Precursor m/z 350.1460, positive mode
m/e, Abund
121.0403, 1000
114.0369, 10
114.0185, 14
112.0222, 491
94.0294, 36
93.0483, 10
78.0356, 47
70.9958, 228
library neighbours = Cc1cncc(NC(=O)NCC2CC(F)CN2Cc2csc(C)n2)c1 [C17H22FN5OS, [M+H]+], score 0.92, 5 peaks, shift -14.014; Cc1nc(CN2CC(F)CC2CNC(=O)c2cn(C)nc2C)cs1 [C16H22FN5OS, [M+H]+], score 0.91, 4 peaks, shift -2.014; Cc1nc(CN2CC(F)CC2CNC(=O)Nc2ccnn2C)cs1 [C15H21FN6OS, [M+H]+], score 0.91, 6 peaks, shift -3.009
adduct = [M+H]+
candidate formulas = C15H25ClFN3OS (-1.0 ppm), C16H20FN5OS (+4.2 ppm), C15H19F4N3O2 (-7.5 ppm), C11H23N7O2S2 (+9.3 ppm); 63 CHNOPSFCl formulas within 10 ppm
formula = C16H20FN5OS
precursor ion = C16H21FN5OS+
smiles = Cc1nc(CN2CC(F)CC2CNC(=O)Nc2cccnc2)cs1
name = 3-{[(2S,4S)-4-fluoro-1-[(2-methyl-1,3-thiazol-4-yl)methyl]pyrrolidin-2-yl]methyl}-1-(pyridin-3-yl)urea
instrument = Bruker timsTOF Pro 2
collision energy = 60 eV
ccs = 181.2
